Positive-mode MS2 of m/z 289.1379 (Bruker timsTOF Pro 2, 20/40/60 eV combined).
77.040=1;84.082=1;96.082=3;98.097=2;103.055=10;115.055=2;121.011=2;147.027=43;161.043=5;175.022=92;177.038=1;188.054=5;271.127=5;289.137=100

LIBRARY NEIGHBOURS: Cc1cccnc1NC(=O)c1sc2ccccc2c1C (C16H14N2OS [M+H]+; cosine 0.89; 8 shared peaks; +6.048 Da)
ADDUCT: [M+H]+
FORMULA: C16H20N2OS
SMILES: Cc1cccc2cc(C(=O)NCC3CCN(C)C3)sc12
